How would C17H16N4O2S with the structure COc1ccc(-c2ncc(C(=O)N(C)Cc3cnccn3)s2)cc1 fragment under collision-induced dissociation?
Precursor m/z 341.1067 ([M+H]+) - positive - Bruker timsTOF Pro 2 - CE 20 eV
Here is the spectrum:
218.0278 999 C11H8NO2S+
341.1073 534 C17H17N4O2S+
150.0664 61 C7H8N3O+
220.0258 56
192.0486 49 C10H10NOS+
190.0330 45 C10H8NOS+
Ion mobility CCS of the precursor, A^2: 182.9
